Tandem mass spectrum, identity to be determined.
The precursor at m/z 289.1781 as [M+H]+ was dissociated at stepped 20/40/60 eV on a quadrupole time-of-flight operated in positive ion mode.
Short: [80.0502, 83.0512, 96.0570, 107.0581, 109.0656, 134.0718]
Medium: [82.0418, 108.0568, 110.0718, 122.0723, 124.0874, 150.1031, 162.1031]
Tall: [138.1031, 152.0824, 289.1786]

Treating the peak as [M+H]+ leaves a neutral of 289.1781 - 1.0073 = 288.1708 Da.
15 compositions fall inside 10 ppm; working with C14H20N6O (+3.3 ppm; RDBE 8).
My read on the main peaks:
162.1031 C9H12N3+, loss of C5H9N3O
152.0824 C7H10N3O+, loss of C7H11N3
138.1031 C7H12N3+, loss of C7H9N3O
124.0874 C6H10N3+, loss of C8H11N3O
110.0718 C5H8N3+, loss of C9H13N3O
Fragment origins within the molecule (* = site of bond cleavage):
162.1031 *C(*)CN(C)c1nc(C)cc(C)n1
152.0824 *CC1OCCC1c1ncn[nH]1
138.1031 *N(C)c1nc(C)cc(C)n1
110.0718 *CCC(*)c1ncn[nH]1
ID: Cc1cc(C)nc(N(C)CC2OCCC2c2ncn[nH]2)n1  FORMULA: C14H20N6O
